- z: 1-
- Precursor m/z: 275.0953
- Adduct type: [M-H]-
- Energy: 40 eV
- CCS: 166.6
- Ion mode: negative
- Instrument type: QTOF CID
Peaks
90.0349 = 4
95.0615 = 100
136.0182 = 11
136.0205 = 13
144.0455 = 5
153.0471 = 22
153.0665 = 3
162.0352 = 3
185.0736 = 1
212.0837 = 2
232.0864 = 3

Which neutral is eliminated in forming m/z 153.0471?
C6H6N2O
Give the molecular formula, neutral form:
C13H13FN4O2
Compute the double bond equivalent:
9
What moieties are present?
amide; benzene ring; pyrazole; aryl fluoride
Enter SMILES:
Cc1c(C(=O)Nc2ccc(F)c(C(N)=O)c2)cnn1C
Annotated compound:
N-(3-carbamoyl-4-fluorophenyl)-1,5-dimethyl-1H-pyrazole-4-carboxamide
